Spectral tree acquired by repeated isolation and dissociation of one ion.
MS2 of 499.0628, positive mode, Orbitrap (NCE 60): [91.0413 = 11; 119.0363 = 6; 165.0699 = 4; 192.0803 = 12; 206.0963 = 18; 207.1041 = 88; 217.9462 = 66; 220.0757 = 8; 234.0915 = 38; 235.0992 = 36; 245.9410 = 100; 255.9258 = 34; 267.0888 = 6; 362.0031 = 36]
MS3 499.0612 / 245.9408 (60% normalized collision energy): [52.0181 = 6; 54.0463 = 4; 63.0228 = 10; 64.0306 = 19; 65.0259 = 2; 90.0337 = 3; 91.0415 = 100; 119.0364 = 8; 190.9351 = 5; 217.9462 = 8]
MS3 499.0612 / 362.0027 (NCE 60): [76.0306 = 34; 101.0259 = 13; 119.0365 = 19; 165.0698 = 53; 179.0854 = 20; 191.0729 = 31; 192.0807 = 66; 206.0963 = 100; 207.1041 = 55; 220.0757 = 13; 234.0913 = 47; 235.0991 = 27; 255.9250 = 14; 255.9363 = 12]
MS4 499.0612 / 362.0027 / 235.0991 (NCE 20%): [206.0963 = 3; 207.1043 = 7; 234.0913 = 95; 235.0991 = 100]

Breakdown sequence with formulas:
C22H20IN4O2+, minus C15H15N3O gives C7H5INO+
C22H20IN4O2+, minus C6H7N3O gives C16H13INO+, minus I gives C16H13NO+
1. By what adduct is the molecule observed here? [M+H]+
2. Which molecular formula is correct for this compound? C22H19IN4O2
3. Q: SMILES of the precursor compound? Cc1ccc(C2Nc3ccc(I)cc3C(=O)N2NC(=O)c2ccncc2)c(C)c1
